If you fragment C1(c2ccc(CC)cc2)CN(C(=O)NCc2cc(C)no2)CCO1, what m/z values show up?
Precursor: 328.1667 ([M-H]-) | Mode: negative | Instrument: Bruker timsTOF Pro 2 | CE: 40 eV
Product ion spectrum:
+++ [30-100%]: 160.113 [C11H14N-] 133.066 [C9H9O-] | ++ [5-30%]: 96.011 [C4H2NO2-] 147.081 [C10H11O-] | + [0-5%]: 132.059 145.089 132.053
CCS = 190.3
